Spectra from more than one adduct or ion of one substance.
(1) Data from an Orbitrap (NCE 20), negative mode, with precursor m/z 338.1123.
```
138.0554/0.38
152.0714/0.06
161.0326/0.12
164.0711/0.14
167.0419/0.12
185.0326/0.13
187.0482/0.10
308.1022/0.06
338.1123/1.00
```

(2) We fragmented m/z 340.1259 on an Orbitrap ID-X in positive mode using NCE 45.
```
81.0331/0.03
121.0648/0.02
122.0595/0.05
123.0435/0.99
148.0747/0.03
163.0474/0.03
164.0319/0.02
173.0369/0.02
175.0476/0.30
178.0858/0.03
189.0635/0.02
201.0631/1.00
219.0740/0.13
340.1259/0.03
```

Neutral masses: 339.1196 from 338.1123 as [M-H]-, 339.1186 from 340.1259 as [M+H]+.
FORMULA	C16H16F3N3O2
FRAGMENTS	from the [M+H]+ precursor, 201.0631 C9H8F3N2+; 175.0476 C7H6F3N2+; 123.0435 C7H7O2+; 122.0595 C7H8NO+
SMILES	Cc1cc(C(=O)NC2CN(c3cc(C(F)(F)F)ccn3)C2)c(C)o1
